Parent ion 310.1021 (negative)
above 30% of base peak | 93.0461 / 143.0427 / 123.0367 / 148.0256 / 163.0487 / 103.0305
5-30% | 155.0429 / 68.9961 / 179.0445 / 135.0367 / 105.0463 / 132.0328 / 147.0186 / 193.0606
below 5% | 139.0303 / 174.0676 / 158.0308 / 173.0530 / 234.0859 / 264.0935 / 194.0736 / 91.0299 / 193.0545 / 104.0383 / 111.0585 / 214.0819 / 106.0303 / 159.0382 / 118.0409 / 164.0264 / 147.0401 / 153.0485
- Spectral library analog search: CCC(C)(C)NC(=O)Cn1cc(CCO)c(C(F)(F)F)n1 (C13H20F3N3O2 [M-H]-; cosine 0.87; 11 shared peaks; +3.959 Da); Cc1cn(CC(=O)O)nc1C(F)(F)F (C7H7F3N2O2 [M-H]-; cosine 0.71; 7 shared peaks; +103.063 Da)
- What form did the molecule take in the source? [M+HCOO]-
- Based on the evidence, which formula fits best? C10H14F3N3O2
- Fragment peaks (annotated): 179.0445 C6H6F3N2O-, 163.0487 C6H6F3N2-, 155.0429 C7H5F2N2-, 148.0256 C5H3F3N2-, 143.0427 C6H5F2N2-, 103.0305 C6H3N2-, 93.0461 C5H5N2-, 68.9961 CF3-
- Predicted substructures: amide, alcohol, pyrazole, trifluoromethyl
- SMILES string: CCNC(=O)Cn1cc(CCO)c(C(F)(F)F)n1
- Instrument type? Bruker timsTOF Pro 2
- CE: 40 eV
- Collision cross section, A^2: 161.3
